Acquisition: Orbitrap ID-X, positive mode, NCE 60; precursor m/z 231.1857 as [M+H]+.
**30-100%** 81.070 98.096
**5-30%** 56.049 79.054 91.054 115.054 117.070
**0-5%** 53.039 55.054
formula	C15H22N2
fragments	98.096 C6H12N+, 81.070 C6H9+, 79.054 C6H7+
smiles	NC1CCC(NC2CC2c2ccccc2)CC1
name	Iadademstat
